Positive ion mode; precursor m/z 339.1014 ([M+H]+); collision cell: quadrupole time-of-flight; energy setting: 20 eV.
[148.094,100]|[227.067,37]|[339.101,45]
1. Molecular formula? C13H20F2N2O2S2
2. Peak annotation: 227.067 C10H15N2S2+, 148.094 C7H12F2N+
3. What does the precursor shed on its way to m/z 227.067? C3H6F2O2
4. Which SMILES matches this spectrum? Cc1cc(S(=O)(=O)NC2CCN(CC(F)F)CC2)sc1C
